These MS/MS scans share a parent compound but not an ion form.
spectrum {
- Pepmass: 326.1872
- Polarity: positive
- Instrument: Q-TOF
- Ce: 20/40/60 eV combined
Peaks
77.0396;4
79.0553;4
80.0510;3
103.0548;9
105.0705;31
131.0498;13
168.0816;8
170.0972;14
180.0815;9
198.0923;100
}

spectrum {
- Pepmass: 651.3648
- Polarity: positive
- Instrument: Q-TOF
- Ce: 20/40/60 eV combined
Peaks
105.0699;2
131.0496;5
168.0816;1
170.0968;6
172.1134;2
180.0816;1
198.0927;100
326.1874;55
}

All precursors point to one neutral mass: 325.1799 from 326.1872 as [M+H]+, 325.1788 from 651.3648 as [2M+H]+.
Question: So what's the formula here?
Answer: C19H23N3O2
Question: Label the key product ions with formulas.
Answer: from the [M+H]+ precursor, 198.0923 C13H12NO+; 180.0815 C13H10N+; 170.0972 C12H12N+; 105.0705 C8H9+; 103.0548 C8H7+
Question: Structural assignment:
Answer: n1(CCc2ccccc2)cccc1C(=O)NC1CCC(=O)NC1C
